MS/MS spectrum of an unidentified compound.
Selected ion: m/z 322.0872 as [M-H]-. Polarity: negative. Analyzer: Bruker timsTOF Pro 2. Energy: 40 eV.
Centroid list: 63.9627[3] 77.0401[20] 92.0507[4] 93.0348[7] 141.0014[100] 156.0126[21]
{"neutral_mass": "323.0940", "formula": "C14H17N3O4S", "groups": "carboxylic acid; sulfonamide; benzene ring; pyrazole", "smiles": "Cc1nn(C)c(C)c1C(NS(=O)(=O)c1ccccc1)C(=O)O", "name": "2-benzenesulfonamido-2-(1,3,5-trimethyl-1H-pyrazol-4-yl)acetic acid"}
